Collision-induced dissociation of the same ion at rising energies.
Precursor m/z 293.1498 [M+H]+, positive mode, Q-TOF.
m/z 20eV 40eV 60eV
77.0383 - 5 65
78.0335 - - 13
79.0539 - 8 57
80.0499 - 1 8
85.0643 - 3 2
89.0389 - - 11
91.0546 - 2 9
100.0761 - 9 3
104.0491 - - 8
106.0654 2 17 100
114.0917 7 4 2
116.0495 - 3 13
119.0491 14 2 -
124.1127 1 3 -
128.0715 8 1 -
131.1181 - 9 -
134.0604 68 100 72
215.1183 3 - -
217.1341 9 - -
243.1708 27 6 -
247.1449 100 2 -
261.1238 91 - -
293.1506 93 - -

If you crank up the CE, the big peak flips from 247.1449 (C14H19N2O2+) to 106.0654 (C7H8N+).
Top-ranked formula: C15H20N2O4
Annotated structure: COCC1(C(=O)O)CCCN1Cc1cccc(C(N)=O)c1
